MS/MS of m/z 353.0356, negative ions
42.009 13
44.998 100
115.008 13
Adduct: [M+HCOO]-
Neutral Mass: 308.0375
Formula: C8H8N10S2
Precursor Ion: C9H9N10O2S2-
Smiles: Cn1nnnc1Sc1ccc(Sc2nnnn2C)nn1
Name: 3,6-bis[(1-methyl-1H-tetraazol-5-yl)sulfanyl]pyridazine
Instrument: Orbitrap ID-X
Collision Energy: 60% (normalized)
